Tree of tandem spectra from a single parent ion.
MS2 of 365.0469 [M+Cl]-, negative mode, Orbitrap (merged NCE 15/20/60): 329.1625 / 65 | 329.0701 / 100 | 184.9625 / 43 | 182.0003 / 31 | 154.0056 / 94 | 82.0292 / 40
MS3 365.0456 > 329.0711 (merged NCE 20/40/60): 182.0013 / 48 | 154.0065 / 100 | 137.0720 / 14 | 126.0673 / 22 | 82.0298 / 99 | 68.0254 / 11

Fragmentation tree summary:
C17H15Cl2N2O3- -(ClH)-> C17H14ClN2O3-
Q: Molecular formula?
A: C17H15ClN2O3
Q: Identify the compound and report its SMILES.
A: CC(NC(=O)Cn1c(=O)oc2ccc(Cl)cc21)c1ccccc1
